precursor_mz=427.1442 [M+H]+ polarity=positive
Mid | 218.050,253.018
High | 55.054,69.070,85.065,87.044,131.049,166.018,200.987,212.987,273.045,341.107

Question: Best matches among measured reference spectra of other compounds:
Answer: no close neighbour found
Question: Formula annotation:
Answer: C22H28Cl2O4
Question: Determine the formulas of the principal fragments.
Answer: 341.107 C18H23Cl2O2+, 273.045 C13H15Cl2O2+, 212.987 C10H7Cl2O+, 200.987 C9H7Cl2O+, 166.018 C9H7ClO+, 87.044 C4H7O2+, 69.070 C5H9+, 55.054 C4H7+
Question: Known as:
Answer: DCPIB
Question: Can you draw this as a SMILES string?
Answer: CCCCC1(C2CCCC2)Cc2cc(OCCCC(=O)O)c(Cl)c(Cl)c2C1=O
Question: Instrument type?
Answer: Orbitrap ID-X, MSn scans merged into one pseudo-MS2
Question: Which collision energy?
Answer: merged NCE 20/30/40/60
